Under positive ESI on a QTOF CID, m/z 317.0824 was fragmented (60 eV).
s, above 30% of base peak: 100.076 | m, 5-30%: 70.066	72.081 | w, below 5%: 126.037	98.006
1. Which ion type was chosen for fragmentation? [M+H]+
2. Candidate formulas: C7H18Cl2N8S (-0.3 ppm), C14H18Cl2N2O2 (+1.9 ppm), C18H9FN4O (-2.9 ppm); 76 CHNOPSFCl formulas within 10 ppm
3. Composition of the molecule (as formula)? C14H18Cl2N2O2
4. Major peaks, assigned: 100.076 C5H10NO+, 72.081 C4H10N+, 70.066 C4H8N+
5. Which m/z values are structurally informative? 100.076 = methylene-morpholinium
6. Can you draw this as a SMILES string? O=C(CN1CCOCC1)NCCc1ccc(Cl)cc1Cl
7. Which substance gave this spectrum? N-[2-(2,4-dichlorophenyl)ethyl]-2-(morpholin-4-yl)acetamide
